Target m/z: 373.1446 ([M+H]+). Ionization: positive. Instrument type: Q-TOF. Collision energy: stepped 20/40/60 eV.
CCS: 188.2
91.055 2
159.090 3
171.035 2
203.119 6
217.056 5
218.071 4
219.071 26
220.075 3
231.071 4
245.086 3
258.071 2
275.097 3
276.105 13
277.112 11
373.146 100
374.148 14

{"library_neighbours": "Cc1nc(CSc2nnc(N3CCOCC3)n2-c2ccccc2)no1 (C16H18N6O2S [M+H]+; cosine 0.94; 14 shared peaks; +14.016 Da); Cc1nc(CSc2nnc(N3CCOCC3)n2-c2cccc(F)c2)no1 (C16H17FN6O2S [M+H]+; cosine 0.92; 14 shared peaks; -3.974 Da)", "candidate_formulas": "C15H29ClO6S (0.0 ppm), C18H26Cl2N2O2 (+0.5 ppm), C17H20N6O2S (+1.3 ppm); 108 CHNOPSFCl formulas within 10 ppm", "formula": "C17H20N6O2S", "fragments": "277.112 C13H17N4OS+, 231.071 C11H11N4S+, 219.071 C10H11N4S+, 217.056 C10H9N4S+", "smiles": "Cc1nc(CSc2nnc(N3CCOCC3)n2-c2ccccc2C)no1"}
